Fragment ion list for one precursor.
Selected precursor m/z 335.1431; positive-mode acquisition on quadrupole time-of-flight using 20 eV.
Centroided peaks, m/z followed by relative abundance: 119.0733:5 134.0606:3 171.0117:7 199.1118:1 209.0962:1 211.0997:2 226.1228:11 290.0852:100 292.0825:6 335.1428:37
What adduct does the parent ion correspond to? [M+H]+. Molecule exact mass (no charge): 334.1351. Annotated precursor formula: C17H23N2O3S+. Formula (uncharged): C17H22N2O3S. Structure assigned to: N-{5-[(dimethylamino)methyl]-2-methylphenyl}-4-methoxybenzene-1-sulfonamide. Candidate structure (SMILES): COc1ccc(S(=O)(=O)Nc2cc(CN(C)C)ccc2C)cc1.
